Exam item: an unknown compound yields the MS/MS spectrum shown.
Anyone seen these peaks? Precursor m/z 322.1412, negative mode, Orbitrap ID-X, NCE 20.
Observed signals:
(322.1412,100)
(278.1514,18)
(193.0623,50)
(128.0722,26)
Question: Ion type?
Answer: [M-H]-
Question: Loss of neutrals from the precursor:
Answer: CO2 (carbon dioxide) to 278.1514
Question: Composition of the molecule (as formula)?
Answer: C15H21N3O5
Question: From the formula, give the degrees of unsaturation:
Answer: 7
Question: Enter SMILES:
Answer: CC1(C(=O)O)CCN(C(=O)C2CCC3(CC2)NC(=O)NC3=O)C1
